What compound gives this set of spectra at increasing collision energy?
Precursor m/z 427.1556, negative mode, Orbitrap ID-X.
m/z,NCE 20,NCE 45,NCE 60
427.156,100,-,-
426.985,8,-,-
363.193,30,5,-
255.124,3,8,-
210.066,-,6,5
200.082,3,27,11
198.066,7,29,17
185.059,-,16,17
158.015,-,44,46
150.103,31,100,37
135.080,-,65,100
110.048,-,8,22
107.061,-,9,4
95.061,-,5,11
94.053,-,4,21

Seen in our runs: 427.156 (C20H23N6O3S-) tops the low-energy scan, 135.080 (C7H9N3-) tops the high-energy scan.
adduct: [M-H]-
formula: C20H24N6O3S
smiles: COc1ccccc1-c1ccc(N2CC(N(C)S(=O)(=O)c3c(C)n[nH]c3C)C2)nn1
